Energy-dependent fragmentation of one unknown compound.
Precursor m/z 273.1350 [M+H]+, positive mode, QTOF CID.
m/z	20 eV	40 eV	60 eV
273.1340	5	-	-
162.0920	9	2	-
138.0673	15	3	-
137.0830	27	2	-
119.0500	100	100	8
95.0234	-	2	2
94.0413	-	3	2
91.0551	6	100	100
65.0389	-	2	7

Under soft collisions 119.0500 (C8H7O+) leads; under hard collisions 91.0551 (C7H7+) leads.
Formula: C14H16N4O2
Smiles: Cc1ccccc1C(=O)NCCNC(=O)c1ccn[nH]1
